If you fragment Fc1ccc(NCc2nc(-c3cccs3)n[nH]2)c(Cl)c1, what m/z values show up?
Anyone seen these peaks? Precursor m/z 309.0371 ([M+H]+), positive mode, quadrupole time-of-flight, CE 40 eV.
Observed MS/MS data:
above 30% of base peak: [110.0064,164.0283 [C7H6N3S+]]
5-30%: [109.0111,152.0284 [C6H6N3S+],158.0175 [C7H6ClFN+]]
below 5%: [136.0221,146.0176]
